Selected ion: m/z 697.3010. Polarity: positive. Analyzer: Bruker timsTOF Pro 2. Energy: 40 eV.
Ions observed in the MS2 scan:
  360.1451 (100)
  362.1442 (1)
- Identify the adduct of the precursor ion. [2M+Na]+
- Based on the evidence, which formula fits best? C17H24ClN3O2
- Can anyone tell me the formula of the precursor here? C34H48Cl2N6NaO4+
- Ring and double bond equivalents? 7
